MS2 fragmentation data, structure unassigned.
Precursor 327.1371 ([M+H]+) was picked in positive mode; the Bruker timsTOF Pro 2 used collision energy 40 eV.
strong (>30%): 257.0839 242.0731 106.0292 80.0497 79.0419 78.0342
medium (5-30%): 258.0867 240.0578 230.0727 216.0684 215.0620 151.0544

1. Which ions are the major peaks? 216.0684 C10H7FN5+, 215.0620 C12H8FN2O+, 106.0292 C6H4NO+, 80.0497 C5H6N+, 78.0342 C5H4N+
2. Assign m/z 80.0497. C5H6N+
3. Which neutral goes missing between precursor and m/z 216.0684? C6H9NO
4. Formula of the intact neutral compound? C16H15FN6O
5. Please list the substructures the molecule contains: amide, benzene ring, pyridine, aryl fluoride
6. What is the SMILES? n1cccc(C(=O)Nc2ccc(-c3nnnn3C(C)C)c(F)c2)c1
7. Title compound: N-{3-fluoro-4-[1-(propan-2-yl)-1H-1,2,3,4-tetrazol-5-yl]phenyl}pyridine-3-carboxamide
